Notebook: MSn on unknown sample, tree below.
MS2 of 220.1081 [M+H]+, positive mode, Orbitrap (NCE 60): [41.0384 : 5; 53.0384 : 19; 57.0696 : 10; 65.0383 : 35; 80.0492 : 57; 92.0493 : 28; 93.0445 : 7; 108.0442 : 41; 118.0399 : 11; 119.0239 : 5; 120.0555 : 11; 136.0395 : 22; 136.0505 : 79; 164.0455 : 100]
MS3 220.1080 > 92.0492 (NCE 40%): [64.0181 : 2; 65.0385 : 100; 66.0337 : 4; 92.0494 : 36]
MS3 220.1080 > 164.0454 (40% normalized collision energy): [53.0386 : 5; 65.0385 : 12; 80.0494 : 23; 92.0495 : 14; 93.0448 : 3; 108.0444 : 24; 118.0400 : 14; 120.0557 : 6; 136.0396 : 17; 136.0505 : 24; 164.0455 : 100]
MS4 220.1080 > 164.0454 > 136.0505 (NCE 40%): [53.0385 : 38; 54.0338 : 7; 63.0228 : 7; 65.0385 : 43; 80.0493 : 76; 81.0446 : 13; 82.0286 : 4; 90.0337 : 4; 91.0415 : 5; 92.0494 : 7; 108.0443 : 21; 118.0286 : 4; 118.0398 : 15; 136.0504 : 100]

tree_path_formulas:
C11H14N3O2+ -(C4H8)-> C7H6N3O2+ -(CO)-> C6H6N3O+
- Which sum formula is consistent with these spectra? C11H13N3O2
- Annotation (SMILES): CC(C)Cn1ncc2cc(C(=O)O)cnc21
- Proposed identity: 1-(2-methylpropyl)-1H-pyrazolo[3,4-b]pyridine-5-carboxylic acid
